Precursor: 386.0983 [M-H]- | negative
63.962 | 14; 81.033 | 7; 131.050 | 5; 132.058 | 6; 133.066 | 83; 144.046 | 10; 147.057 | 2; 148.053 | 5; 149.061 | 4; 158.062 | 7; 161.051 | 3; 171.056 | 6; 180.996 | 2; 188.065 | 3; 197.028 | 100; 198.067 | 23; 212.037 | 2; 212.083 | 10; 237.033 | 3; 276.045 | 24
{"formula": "C19H18FN3O3S", "precursor_ion": "C19H17FN3O3S-", "smiles": "CC1Cc2cc(S(=O)(=O)Nc3ccnn3Cc3ccc(F)cc3)ccc2O1", "name": "N-{1-[(4-fluorophenyl)methyl]-1H-pyrazol-5-yl}-2-methyl-2,3-dihydro-1-benzofuran-5-sulfonamide", "instrument": "Bruker timsTOF Pro 2", "collision_energy": "60 eV", "ccs": "186.2"}
